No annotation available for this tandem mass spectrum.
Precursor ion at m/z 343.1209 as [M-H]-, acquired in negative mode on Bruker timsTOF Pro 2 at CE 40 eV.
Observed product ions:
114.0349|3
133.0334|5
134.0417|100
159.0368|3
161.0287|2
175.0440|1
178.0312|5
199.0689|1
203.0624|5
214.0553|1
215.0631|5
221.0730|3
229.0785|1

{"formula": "C17H17FN4O3", "smiles": "Cc1noc(C2C(C)OCCN2C(=O)c2cc3c(F)cccc3[nH]2)n1"}
